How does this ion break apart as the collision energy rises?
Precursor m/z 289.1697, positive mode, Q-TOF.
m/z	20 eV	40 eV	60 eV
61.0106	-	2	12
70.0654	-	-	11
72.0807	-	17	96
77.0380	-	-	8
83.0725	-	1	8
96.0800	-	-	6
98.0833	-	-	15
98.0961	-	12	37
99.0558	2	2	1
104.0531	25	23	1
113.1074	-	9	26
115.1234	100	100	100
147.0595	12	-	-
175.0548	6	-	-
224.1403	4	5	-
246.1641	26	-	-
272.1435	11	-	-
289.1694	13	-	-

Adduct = [M+H]+
Formula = C12H24N4O2S
Smiles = CSCCC(NC(N)=O)C(=O)N1CCN(C)CC1C
